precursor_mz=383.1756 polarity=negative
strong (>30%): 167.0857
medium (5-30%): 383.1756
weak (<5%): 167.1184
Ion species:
[M-H]-
Formula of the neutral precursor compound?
C25H24N2O2
Translate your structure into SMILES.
CC(=O)N1CCCc2cc(NC(=O)Cc3ccc(-c4ccccc4)cc3)ccc21
Instrument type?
Orbitrap ID-X
Collision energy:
stepped or merged NCE 20/30/60
